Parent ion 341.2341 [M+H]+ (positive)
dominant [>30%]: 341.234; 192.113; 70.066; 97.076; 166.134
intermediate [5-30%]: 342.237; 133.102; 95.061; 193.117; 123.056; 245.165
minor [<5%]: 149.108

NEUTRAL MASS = 340.2263
FORMULA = C20H28N4O
RDBE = 9
SMILES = Cc1cccc(C)c1CCNC(=O)N1CCCC1Cc1ccnn1C
INSTRUMENT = Bruker timsTOF Pro 2
COLLISION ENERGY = stepped 20/40/60 eV
CCS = 174.2
